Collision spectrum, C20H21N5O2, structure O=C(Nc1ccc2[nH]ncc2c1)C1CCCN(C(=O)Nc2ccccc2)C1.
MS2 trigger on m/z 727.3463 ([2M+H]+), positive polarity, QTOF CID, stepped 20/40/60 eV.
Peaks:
(228.1130, 17%) C13H14N3O+
(243.1254, 12%) C13H15N4O+
(271.1119, 7%)
(271.1229, 35%)
(364.1763, 100%) C20H22N5O2+
CCS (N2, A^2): 251.0
